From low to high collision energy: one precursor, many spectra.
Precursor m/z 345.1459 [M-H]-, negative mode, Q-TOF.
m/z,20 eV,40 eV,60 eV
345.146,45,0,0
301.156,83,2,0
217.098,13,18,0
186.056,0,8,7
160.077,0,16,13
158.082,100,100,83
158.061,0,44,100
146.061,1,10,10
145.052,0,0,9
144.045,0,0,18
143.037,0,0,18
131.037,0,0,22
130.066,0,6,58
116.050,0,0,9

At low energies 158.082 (C7H12NO3-) dominates the spectrum; 158.061 (C10H8NO-) does so at high energies.
{"fragments": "301.156 C17H21N2O3-; 217.098 C12H13N2O2-; 160.077 C10H10NO-; 158.082 C7H12NO3-; 158.061 C10H8NO-; 144.045 C9H6NO-; 130.066 C9H8N-", "formula": "C18H22N2O5", "smiles": "C1CC(N(CC(=O)O)C(=O)C2CC(=O)N(C)c3ccccc32)CCO1"}
